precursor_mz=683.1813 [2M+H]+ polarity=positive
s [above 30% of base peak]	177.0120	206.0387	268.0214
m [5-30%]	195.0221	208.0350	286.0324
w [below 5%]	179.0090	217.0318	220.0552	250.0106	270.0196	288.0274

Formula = C14H19N3O3S2
Groups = amide, sulfone, thiophene, pyrazole
Smiles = CC(C)(C)S(=O)(=O)CCNC(=O)c1cc(-c2cccs2)n[nH]1
Instrument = Bruker timsTOF Pro 2
Collision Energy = 60 eV
Ccs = 260.7
